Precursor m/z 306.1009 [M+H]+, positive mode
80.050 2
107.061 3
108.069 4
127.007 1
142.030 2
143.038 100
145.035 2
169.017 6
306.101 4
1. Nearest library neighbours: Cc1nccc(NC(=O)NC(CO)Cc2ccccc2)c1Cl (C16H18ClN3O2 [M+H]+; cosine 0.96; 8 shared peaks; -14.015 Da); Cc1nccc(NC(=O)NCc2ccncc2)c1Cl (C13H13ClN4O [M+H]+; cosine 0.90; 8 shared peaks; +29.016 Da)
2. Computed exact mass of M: 305.0931
3. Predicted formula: C15H16ClN3O2
4. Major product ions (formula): 169.017 C7H6ClN2O+; 143.038 C6H8ClN2+; 108.069 C6H8N2+
5. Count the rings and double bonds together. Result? 9
6. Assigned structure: Cc1nccc(NC(=O)NC(CO)c2ccccc2)c1Cl
7. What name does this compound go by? 3-(3-chloro-2-methylpyridin-4-yl)-1-(2-hydroxy-1-phenylethyl)urea
8. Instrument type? Bruker timsTOF Pro 2
9. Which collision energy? 20/40/60 eV combined
10. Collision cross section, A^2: 171.9
